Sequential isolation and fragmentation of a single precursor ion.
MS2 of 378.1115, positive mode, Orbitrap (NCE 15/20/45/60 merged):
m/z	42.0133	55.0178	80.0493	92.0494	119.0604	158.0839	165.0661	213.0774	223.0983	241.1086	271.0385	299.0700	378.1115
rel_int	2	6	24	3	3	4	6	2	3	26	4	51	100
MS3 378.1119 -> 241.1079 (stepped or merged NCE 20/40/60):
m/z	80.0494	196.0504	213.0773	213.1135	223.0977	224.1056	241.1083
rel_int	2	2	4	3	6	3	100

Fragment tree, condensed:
C20H17ClN5O+ -(C7H4ClN)-> C13H13N4O+
1. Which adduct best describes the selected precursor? [M+H]+
2. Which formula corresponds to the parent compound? C20H16ClN5O
3. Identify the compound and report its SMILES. Clc1ccccc1C1C2=C(CCCC2=O)N=C2N=C(c3ccncc3)NN21
